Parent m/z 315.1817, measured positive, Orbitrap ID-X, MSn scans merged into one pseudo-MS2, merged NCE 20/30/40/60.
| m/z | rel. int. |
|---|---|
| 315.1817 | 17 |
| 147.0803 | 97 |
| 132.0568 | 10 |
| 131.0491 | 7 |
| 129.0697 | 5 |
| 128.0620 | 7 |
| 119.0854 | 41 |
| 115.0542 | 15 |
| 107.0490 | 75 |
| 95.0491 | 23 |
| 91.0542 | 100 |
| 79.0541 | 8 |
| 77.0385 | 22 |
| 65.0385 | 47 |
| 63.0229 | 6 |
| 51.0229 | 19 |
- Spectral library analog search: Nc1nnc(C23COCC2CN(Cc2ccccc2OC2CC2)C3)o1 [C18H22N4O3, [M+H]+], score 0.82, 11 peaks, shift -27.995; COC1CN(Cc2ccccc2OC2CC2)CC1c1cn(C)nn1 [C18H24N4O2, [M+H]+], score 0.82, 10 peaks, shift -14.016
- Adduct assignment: [M+H]+
- Anyone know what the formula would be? C17H22N4O2
- Predicted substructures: tertiary amine, benzene ring, morpholine
- Structure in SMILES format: c1ccc(OC2CC2)c(Cn2cc(CN3CCOCC3)nn2)c1
